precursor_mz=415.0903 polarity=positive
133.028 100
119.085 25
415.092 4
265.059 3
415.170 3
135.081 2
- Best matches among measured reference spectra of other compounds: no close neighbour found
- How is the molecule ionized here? [M+H]+
- Formulas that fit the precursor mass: C16H19FN4O4S2 (-0.4 ppm), C12H24ClN6O2PS2 (+0.5 ppm), C21H13F3N2O4 (+0.7 ppm), C13H23ClF4N2O2S2 (+1.1 ppm); 139 CHNOPSFCl formulas within 5 ppm
- What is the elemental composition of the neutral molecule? C21H13F3N2O4
- Chemical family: Organoheterocyclic compounds > Benzofurans > Benzofuranones
- Proper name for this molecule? Talniflumate
- Any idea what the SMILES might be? O=C1OC(OC(=O)c2cccnc2Nc2cccc(C(F)(F)F)c2)c2ccccc21
- MS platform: Orbitrap ID-X
- Which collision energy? NCE 20%
